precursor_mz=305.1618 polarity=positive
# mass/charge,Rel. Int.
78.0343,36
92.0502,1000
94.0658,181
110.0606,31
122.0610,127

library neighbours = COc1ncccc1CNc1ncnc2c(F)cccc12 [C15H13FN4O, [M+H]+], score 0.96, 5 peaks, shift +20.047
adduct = [M+H]+
neutral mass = 304.1535
candidate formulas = C15H20N4O3 (+3.2 ppm), C9H22F2N4O5 (-4.3 ppm), C15H28O2S2 (+4.8 ppm), C12H21F5N2O (-9.5 ppm); 22 CHNOPSFCl formulas within 10 ppm
formula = C15H20N4O3
fragments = 122.0610 C7H8NO+; 110.0606 C6H8NO+; 94.0658 C6H8N+; 92.0502 C6H6N+; 78.0343 C5H4N+
groups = methoxy, tertiary amine, pyridine, morpholine
smiles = COc1ncccc1CN1CCOC(C)C1c1nc(C)no1
instrument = Bruker timsTOF Pro 2
collision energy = 60 eV
ccs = 163.7
